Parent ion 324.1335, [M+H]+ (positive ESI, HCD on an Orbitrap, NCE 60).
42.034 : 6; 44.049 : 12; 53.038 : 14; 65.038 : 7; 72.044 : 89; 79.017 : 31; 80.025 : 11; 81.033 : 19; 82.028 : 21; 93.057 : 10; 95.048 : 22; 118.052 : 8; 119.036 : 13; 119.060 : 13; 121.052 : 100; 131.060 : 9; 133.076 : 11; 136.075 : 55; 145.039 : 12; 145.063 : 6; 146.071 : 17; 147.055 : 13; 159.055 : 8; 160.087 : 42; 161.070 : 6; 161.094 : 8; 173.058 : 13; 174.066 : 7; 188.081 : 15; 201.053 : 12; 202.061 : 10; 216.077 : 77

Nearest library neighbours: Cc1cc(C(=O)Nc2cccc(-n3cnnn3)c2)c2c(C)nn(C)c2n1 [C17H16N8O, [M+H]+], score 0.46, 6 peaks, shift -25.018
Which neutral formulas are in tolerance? C10H21N5O5S (-0.4 ppm), C18H17N3O3 (-2.4 ppm), C12H22ClF4NO2 (-4.0 ppm); 22 CHNOPSFCl formulas within 5 ppm
Provide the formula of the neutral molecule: C18H17N3O3
Annotate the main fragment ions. 216.077 C11H10N3O2+, 160.087 C9H10N3+, 79.017 C5H3O+
Suggested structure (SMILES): Cc1ccccc1OCc1ccc(-c2nc(C#N)c(N(C)C)o2)o1
